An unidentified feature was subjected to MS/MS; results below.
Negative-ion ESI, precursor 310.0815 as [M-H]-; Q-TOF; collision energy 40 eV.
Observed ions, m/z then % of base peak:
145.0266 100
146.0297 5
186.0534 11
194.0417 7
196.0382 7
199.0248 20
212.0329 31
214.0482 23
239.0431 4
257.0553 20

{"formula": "C14H12F3N3O2", "smiles": "N#CCCN1C(=O)CC(c2ccc(C(F)(F)F)cc2)NC1=O", "name": "3-{2,6-dioxo-4-[4-(trifluoromethyl)phenyl]-1,3-diazinan-1-yl}propanenitrile"}
